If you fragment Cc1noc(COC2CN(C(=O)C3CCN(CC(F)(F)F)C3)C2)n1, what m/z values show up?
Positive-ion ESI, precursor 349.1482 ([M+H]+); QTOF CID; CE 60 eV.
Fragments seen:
high (over 30%)	110.022, 152.069
mid (5 to 30%)	80.050, 83.011, 150.053
low (up to 5%)	69.035, 95.061, 97.040, 112.037, 162.053
